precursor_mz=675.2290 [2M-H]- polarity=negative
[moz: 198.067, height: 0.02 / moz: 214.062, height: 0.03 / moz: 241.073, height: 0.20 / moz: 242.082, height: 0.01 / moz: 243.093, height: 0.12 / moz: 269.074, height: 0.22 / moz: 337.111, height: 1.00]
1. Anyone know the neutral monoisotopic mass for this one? 338.1179
2. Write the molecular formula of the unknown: C18H15FN4O2
3. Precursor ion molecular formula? C36H29F2N8O4-
4. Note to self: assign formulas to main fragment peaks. 337.111 C18H14FN4O2-, 269.074 C15H10FN2O2-, 241.073 C12H9N4O2-
5. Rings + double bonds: 13
6. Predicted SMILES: O=C(NCc1cccc(NC(=O)c2cccc(F)c2)c1)c1cn[nH]c1
7. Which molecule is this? N-{[3-(3-fluorobenzamido)phenyl]methyl}-1H-pyrazole-4-carboxamide
8. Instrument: Bruker timsTOF Pro 2
9. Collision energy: 60 eV
10. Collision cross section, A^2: 249.9
